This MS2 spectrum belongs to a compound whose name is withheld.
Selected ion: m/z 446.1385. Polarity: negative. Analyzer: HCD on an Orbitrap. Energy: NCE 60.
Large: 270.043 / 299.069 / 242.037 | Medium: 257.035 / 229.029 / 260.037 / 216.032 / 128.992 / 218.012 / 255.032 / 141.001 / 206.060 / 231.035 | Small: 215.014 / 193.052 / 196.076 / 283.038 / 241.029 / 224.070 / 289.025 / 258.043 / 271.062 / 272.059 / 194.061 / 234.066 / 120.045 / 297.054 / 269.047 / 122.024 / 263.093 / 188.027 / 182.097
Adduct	[M-H]-
Neutral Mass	447.1462
Formula	C24H22ClN5O2
Rdbe	16
Smiles	CCc1ccc(NC(=O)N2CCc3nc4cc(-c5ccccc5Cl)[nH]n4c(=O)c3C2)cc1
